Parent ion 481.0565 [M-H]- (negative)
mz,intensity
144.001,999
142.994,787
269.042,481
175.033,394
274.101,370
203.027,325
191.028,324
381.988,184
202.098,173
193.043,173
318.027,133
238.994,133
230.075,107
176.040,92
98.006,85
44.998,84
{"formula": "C20H20ClFN4O3S2", "smiles": "Cc1csc(-c2cc(S(=O)(=O)Nc3cc(F)ccc3Cl)cn2CC(=O)N2CCCC2)n1", "instrument": "Orbitrap ID-X", "collision_energy": "NCE 60%"}
